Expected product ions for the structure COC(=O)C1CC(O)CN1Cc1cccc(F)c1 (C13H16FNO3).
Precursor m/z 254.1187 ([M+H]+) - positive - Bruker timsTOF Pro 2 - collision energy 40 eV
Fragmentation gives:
- 83.0300 | 7
- 109.0454 | 100
- 194.0982 | 3
